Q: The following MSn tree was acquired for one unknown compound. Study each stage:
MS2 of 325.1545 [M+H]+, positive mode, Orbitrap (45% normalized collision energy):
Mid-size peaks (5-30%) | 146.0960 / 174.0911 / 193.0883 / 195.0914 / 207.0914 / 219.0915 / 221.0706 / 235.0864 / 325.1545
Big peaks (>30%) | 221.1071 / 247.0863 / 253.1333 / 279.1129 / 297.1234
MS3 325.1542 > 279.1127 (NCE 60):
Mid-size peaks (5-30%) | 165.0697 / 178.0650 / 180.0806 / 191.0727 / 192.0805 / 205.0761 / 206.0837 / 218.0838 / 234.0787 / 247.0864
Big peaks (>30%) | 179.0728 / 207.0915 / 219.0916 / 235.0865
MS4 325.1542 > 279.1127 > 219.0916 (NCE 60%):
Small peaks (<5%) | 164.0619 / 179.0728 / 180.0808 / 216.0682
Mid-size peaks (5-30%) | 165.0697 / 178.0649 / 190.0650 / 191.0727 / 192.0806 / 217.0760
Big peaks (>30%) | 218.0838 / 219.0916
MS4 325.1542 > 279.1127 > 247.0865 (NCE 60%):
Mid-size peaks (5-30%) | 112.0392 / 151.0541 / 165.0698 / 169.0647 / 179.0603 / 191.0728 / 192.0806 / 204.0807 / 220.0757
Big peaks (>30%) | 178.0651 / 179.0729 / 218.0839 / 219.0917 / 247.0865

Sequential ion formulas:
C19H21N2O3+ -(C2H6O)-> C17H15N2O2+ -(C2H4O2)-> C15H11N2+
C19H21N2O3+ -(C2H6O)-> C17H15N2O2+ -(CH4O)-> C16H11N2O+
FORMULA	C19H20N2O3
SMILES	CCOC(=O)c1cnc2c(ccc3ccccc32)c1NCCOC
